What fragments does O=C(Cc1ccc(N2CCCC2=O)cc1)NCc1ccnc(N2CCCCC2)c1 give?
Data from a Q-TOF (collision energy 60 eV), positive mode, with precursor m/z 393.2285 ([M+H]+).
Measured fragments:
>30%: 174.0922 [C11H12NO+]. 5-30%: 80.0504 [C5H6N+]; 92.0501 [C6H6N+]; 106.0659 [C7H8N+]; 107.0611 [C6H7N2+]; 108.0687 [C6H8N2+]; 131.0865 [C10H11+]; 133.0778 [C8H9N2+]; 145.0782 [C9H9N2+]; 175.1238 [C11H15N2+]; 176.1311 [C11H16N2+]; 190.1347 [C11H16N3+]; 191.1427; 192.1503 [C11H18N3+]; 363.1828 [C21H23N4O2+].
Collision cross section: 186.4
